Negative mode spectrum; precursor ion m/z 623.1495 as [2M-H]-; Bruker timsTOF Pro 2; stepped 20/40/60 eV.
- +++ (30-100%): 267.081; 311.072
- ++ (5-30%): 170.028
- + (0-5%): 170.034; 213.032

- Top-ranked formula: C13H16N2O5S
- Major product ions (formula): 170.028 C7H8NO2S-
- Compound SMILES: c1c(C(=O)N2CCC(C(=O)O)C2)cccc1S(=O)(=O)NC
